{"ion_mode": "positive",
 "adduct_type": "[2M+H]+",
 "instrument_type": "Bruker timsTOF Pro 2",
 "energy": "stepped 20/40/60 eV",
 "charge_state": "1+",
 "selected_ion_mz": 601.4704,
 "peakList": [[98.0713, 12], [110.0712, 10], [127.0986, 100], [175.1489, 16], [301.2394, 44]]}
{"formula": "C18H28N4", "fragments": "301.2394 C18H29N4+, 175.1489 C13H19+, 127.0986 C5H11N4+", "smiles": "Cc1nnc(CNC(C)(C)c2ccc(C(C)(C)C)cc2)n1C"}
